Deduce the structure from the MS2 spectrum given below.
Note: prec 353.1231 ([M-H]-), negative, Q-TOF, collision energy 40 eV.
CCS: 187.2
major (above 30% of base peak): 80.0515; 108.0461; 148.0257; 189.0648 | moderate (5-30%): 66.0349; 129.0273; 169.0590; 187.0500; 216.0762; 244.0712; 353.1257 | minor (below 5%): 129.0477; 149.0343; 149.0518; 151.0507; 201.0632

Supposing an [M-H]- ion, M works out to 353.1231 + 1.0073 = 354.1304 Da.
Elemental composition C16H17F3N4O2 (0.0 ppm, RDBE 9), picked from 81 formulas within 10 ppm.
Assign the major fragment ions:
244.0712 C10H9F3N3O-, loss of C6H7NO
216.0762 C9H9F3N3-, loss of C7H7NO2
189.0648 C8H8F3N2-, loss of C8H8N2O2
187.0500 C8H6F3N2-, loss of C8H10N2O2
148.0257 C5H3F3N2-, loss of C11H13N2O2
129.0273 C5H3F2N2-, loss of C11H13FN2O2
66.0349 C4H4N-, loss of C12H12F3N3O2
Substructures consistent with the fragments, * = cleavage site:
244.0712 *C(=O)NCC1CCc2nc(C(F)(F)F)cn2C1
216.0762 *NCC1CCc2nc(C(F)(F)F)cn2C1
189.0648 *C1CCc2nc(C(F)(F)F)cn2C1
187.0500 *C1CCc2nc(C(F)(F)F)cn2C1
The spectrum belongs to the C16H17F3N4O2 compound Cn1ccc(C(=O)NCC2CCc3nc(C(F)(F)F)cn3C2)cc1=O.
Other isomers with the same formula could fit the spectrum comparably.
